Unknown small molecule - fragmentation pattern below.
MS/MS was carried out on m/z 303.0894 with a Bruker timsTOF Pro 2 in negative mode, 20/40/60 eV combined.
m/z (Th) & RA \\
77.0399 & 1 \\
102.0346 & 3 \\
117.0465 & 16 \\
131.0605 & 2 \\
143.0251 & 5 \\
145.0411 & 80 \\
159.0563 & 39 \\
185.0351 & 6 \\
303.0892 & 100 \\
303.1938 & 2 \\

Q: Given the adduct [M-H]-, what is the neutral mass? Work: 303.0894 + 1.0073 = 304.0967 Da.
Mass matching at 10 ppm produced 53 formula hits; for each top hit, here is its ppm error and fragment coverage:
C11H18Cl2N6 -1.1 ppm, 100%
C14H13FN4O3 -1.6 ppm, 100%
C17H12N4O2 +2.1 ppm, 100%
C12H13ClN8 +5.0 ppm, 100%
Candidates C17H12N4O2 and C11H18Cl2N6 explain the spectrum equally; C17H12N4O2 is correct (+2.1 ppm, RDBE 14).
Identify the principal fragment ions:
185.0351 C10H5N2O2-, loss of C7H6N2
159.0563 C9H7N2O-, loss of C8H4N2O
145.0411 C8H5N2O-, loss of C9H6N2O
143.0251 C8H3N2O-, loss of C9H8N2O
117.0465 C7H5N2-, loss of C10H6N2O2
102.0346 C7H4N-, loss of C10H7N3O2
Which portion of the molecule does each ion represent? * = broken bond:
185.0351 *C(=O)Cn1cnc2ccccc2c1=O
117.0465 *Nc1ccccc1C#N
102.0346 *c1ccccc1C#N
These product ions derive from N#Cc1ccccc1NC(=O)Cn1cnc2ccccc2c1=O, molecular formula C17H12N4O2.
